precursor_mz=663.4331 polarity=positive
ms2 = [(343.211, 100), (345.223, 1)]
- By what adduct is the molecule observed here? [2M+Na]+
- Formula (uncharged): C17H28N4O2
- MS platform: Bruker timsTOF Pro 2
- CE: 60 eV
- CCS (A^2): 264.0
